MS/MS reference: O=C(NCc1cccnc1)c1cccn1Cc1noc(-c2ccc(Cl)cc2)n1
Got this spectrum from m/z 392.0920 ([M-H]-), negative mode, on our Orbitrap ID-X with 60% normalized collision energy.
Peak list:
big peaks (over 30%): 41.9980 [CNO-], 66.0342 [C4H4N-]
mid-size peaks (5 to 30%): 121.0399, 200.0818
